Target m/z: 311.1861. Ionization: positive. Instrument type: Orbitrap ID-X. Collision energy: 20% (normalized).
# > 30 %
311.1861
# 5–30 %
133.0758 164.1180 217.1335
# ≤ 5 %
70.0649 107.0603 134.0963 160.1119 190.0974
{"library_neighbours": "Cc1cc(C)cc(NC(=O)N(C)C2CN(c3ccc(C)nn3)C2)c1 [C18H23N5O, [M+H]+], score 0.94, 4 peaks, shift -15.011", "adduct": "[M+H]+", "candidate_formulas": "C18H30S2 (-0.2 ppm), C10H26N6O3S (+0.4 ppm), C18H22N4O (-1.7 ppm), C17H26O5 (+2.6 ppm); 11 CHNOPSFCl formulas within 5 ppm", "formula": "C18H22N4O", "fragments": "217.1335 C13H17N2O+; 164.1180 C9H14N3+; 133.0758 C8H9N2+", "smiles": "N1(c2ccccn2)CC(N(C)C(=O)Nc2ccc(C)c(C)c2)C1", "name": "1-(3,4-dimethylphenyl)-3-methyl-3-[1-(pyridin-2-yl)azetidin-3-yl]urea"}
